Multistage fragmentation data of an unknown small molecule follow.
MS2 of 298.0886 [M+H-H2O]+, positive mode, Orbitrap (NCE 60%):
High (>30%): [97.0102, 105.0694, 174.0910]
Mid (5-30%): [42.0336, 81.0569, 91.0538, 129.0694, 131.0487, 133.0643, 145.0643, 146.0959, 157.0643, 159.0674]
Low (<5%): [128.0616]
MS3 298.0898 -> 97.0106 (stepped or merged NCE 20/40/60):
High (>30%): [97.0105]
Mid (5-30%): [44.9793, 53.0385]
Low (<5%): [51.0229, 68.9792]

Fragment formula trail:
C17H16NO2S+ -(C12H11NO2)-> C5H5S+
formula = C17H17NO3S
smiles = CC(O)(CNC(=O)Cc1ccsc1)c1cc2ccccc2o1
